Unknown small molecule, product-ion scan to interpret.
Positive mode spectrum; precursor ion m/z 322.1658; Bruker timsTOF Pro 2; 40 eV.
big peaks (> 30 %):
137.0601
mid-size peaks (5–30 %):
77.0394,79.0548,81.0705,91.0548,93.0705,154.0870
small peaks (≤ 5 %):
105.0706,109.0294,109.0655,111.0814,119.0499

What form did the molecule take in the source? [M+H]+
What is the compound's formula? C17H23NO5
Structure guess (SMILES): CC(C)c1occc1C(=O)NC1CCOC2(C1)CC(C(=O)O)C2
